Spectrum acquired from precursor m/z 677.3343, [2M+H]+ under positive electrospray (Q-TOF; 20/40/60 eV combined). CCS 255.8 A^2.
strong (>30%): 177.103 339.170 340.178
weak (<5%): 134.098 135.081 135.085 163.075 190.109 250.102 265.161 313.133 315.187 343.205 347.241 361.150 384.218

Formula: C20H22N2O3. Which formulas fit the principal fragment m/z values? 339.170 C20H23N2O3+, 177.103 C10H13N2O+, 163.075 C10H11O2+. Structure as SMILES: COc1ccc(CC(=O)N2CC(C)NC(=O)c3ccccc32)c(C)c1.
